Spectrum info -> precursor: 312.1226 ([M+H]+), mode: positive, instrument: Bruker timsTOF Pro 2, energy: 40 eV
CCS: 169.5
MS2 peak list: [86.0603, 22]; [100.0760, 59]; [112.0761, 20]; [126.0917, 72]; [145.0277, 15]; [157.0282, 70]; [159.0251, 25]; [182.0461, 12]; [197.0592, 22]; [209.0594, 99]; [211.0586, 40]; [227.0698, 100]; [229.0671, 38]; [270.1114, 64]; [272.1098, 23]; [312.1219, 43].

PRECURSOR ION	C13H19ClN5O2+
FRAGMENTS	270.1114 C11H17ClN5O+; 227.0698 C9H12ClN4O+; 209.0594 C9H10ClN4+; 126.0917 C7H12NO+; 100.0760 C5H10NO+
DIAGNOSTIC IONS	100.0760 = methylene-morpholinium
FORMULA	C13H18ClN5O2
GROUPS	amide, aniline nitrogen, piperidine, morpholine, pyrimidine, aryl chloride
SMILES	n1cnc(N2CCC3OCCN(C(C)=O)C3C2)c(Cl)c1N
